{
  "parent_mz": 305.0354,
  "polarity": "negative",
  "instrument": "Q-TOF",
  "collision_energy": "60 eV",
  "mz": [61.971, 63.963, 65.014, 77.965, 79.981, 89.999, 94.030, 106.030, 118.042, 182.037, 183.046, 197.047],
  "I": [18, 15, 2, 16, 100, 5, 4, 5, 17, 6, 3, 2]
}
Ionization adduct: [M-H]-. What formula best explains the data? C12H10N4O4S. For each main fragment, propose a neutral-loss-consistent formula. 118.042 C6H4N3-, 79.981 H2NO2S-, 61.971 NOS-. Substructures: sulfonamide, pyridine, furan. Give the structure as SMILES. Cc1oc(-c2nc(-c3ccncc3)no2)cc1S(N)(=O)=O.
